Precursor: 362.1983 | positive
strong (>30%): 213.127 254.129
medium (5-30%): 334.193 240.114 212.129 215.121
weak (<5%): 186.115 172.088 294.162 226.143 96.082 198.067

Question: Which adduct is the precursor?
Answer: [M+H]+
Question: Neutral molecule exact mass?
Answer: 361.1903
Question: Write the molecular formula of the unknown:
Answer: C21H23N5O
Question: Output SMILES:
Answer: C#CCCC1(CCC(=O)Nc2ccc(-c3ncc4n3CCCC4)cc2)N=N1
Question: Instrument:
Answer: Bruker timsTOF Pro 2
Question: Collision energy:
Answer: 40 eV
Question: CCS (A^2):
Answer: 199.1
